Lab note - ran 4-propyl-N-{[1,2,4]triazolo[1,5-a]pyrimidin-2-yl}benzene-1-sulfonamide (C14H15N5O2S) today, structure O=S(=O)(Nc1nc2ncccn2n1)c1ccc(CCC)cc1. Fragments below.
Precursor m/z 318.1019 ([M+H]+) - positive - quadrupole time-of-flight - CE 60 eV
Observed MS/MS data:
- +++ (>30%): 91.054 / 135.054
- ++ (5-30%): 65.038 / 77.039 / 80.037 / 95.048 / 107.048 / 115.054 / 117.045 / 169.064 / 182.072 / 209.070
- + (<5%): 79.029 / 79.055 / 104.062 / 210.076
Ion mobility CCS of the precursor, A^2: 175.9
